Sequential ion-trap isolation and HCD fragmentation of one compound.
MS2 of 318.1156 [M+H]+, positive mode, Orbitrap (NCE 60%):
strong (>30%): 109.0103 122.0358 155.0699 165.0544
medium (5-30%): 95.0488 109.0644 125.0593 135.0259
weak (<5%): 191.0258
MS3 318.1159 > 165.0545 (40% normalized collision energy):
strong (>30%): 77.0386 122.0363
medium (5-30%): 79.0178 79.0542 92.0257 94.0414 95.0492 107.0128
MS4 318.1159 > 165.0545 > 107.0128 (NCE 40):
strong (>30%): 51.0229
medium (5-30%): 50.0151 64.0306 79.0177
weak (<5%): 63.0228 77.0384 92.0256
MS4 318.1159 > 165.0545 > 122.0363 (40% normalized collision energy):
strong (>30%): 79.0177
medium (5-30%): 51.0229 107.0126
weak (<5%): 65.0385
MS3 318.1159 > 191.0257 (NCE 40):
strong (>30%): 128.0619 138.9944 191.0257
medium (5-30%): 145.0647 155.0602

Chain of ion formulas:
C17H20NO3S+ -(C8H11NS)-> C9H9O3+ -(C3H6O)-> C6H3O2+
C17H20NO3S+ -(C8H11NS)-> C9H9O3+ -(C2H3O)-> C7H6O2+
- Formula: C17H19NO3S
- Give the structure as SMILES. c1ccc(SCCNC(=O)c2cc(OC)cc(OC)c2)cc1
